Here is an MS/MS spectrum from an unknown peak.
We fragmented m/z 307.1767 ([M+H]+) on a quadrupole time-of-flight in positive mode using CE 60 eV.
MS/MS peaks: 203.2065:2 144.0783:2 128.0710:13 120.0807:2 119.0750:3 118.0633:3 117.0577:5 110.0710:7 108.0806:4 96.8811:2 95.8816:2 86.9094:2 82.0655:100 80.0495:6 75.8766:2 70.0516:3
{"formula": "C15H22N4O3", "smiles": "n1nn(C2CC(C(=O)O)CC2NC(=O)C(C)C)cc1C1CC1"}
